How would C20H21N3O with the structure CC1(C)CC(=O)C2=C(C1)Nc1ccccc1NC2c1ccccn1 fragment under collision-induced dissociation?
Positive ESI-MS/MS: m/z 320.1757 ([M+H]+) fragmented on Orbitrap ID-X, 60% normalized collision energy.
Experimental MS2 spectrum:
55.054 46
80.049 999
83.049 138
92.049 28
107.060 28
108.068 50
133.076 110
157.076 105
173.107 39
185.071 412
219.092 64
241.134 372
